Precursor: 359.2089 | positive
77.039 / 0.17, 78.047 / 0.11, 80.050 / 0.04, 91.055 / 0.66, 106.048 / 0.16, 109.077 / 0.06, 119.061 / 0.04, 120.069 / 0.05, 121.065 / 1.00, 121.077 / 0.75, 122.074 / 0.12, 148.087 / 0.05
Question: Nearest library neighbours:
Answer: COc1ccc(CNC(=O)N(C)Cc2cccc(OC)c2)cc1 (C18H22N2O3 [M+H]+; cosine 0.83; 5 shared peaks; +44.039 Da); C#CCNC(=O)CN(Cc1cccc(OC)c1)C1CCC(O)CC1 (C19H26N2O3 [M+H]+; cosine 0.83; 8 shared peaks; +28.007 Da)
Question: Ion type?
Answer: [M+H]+
Question: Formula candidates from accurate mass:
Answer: C16H27FN4O4 (0.0 ppm), C10H28FN8O3P (+2.9 ppm), C19H26N4O3 (+3.2 ppm); 44 CHNOPSFCl formulas within 10 ppm
Question: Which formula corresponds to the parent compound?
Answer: C19H26N4O3
Question: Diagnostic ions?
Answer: 91.055 = benzyl/tropylium, 77.039 = phenyl
Question: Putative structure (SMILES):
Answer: COCC(=O)NC1CN(Cc2cccc(OC)c2)CC1c1nccn1C
Question: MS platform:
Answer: Bruker timsTOF Pro 2
Question: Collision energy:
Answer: 60 eV
Question: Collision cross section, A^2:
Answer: 188.8
